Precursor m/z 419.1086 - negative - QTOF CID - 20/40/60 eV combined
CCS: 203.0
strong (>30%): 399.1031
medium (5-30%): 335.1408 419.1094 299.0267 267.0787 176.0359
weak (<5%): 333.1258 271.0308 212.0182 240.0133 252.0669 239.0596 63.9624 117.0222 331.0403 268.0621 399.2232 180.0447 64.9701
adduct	[M-H]-
precursor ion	C20H20FN2O5S-
fragments	399.1031 C20H19N2O5S-; 252.0669 C15H10NO3-; 176.0359 C9H6NO3-
formula	C20H21FN2O5S
smiles	COC(=O)c1ccc(F)c(NC(=O)c2cccc(S(=O)(=O)NC3CCCC3)c2)c1
